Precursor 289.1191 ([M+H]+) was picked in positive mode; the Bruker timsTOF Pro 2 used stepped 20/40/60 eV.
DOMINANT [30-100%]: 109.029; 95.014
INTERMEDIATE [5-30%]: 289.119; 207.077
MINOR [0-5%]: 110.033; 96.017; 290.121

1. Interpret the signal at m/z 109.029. C6H5O2+
2. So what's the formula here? C15H16N2O4
3. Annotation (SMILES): Cc1ccc(C(=O)N2CCN(C(=O)c3ccoc3)CC2)o1
